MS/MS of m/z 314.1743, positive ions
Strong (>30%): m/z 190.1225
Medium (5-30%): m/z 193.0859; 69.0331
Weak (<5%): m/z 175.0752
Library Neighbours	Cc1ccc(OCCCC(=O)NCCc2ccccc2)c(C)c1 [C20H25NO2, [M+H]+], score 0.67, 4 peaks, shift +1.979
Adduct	[M+H]+
Candidate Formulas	C9H21F2N7O3 (-1.2 ppm), C19H23NO3 (-2.5 ppm), C12H20FN7O2 (+2.5 ppm), C12H23N7OS (-4.6 ppm); 13 CHNOPSFCl formulas within 5 ppm
Formula	C19H23NO3
Smiles	COc1ccccc1OCCCC(=O)Nc1ccc(C)c(C)c1
Instrument	Orbitrap ID-X
Collision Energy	NCE 20%
